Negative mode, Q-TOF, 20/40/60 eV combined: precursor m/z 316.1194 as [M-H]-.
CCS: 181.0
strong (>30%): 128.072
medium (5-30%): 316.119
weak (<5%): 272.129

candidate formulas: C9H21ClFN5O4 (+0.2 ppm), C17H19NO5 (+1.1 ppm), C14H20FNO6 (-2.5 ppm), C12H20ClN5O3 (+3.8 ppm), C12H19F4NO4 (+5.2 ppm); 45 CHNOPSFCl formulas within 10 ppm
formula: C17H19NO5
fragments: 128.072 C6H10NO2-
groups: carboxylic acid, amide, methoxy, benzene ring, piperidine, furan
smiles: COc1ccc2c(CC(=O)N3CCCCC3C(=O)O)coc2c1
